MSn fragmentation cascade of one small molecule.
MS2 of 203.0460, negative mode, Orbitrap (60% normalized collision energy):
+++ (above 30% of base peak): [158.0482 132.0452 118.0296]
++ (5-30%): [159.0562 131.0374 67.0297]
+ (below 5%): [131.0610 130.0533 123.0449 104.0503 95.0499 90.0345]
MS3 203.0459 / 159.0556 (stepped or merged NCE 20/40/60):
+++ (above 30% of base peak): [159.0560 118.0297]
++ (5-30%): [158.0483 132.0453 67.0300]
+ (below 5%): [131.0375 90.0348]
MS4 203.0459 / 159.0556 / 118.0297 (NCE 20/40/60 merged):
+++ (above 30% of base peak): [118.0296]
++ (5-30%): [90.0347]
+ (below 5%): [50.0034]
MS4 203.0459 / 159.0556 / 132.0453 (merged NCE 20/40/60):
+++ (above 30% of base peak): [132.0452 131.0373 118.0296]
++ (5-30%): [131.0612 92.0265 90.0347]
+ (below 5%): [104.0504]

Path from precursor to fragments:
C10H7N2O3-, minus CO2 gives C9H7N2O-, minus C2H3N gives C7H4NO-
C10H7N2O3-, minus CO2 gives C9H7N2O-, minus CHN gives C8H6NO-
1. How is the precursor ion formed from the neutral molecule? [M-H]-
2. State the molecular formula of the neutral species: C10H8N2O3
3. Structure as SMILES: O=C(O)c1cc(-n2ccnc2)ccc1O
